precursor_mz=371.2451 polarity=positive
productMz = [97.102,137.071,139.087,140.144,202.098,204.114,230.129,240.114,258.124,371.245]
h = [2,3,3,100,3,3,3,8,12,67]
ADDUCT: [M+H]+
FORMULA: C21H30N4O2
SMILES: Cc1c(NC(=O)C(C)N2CC(C)CC(C)C2)c(=O)n(-c2ccccc2)n1C
INSTRUMENT: Bruker timsTOF Pro 2
COLLISION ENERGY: 20/40/60 eV combined
CCS: 189.6
